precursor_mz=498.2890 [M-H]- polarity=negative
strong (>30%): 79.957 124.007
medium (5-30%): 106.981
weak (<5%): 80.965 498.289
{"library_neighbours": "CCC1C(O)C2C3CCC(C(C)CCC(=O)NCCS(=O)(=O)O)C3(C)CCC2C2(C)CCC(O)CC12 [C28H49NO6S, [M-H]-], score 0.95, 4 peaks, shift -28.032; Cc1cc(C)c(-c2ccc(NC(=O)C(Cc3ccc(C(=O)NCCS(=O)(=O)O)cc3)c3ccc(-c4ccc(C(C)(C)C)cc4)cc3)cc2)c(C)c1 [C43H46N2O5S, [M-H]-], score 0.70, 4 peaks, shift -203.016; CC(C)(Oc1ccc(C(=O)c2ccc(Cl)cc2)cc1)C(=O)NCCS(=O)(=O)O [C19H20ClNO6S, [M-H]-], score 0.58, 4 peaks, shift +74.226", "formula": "C26H45NO6S", "fragments": "124.007 C2H6NO3S-, 106.981 C2H3O3S-, 80.965 HO3S-, 79.957 O3S-", "class": "Steroids and steroid derivatives / Bile acids, alcohols and derivatives", "np_class": "Terpenoids / Steroids / Cholane steroids", "smiles": "C12CCC(C(C)CCC(=O)NCCS(=O)(=O)O)C1(C)CCC1C2C(O)CC2CC(O)CCC21C", "reported_from": "Homo sapiens", "instrument": "Orbitrap ID-X, MSn scans merged into one pseudo-MS2", "collision_energy": "stepped or merged NCE 20/40/60/75"}
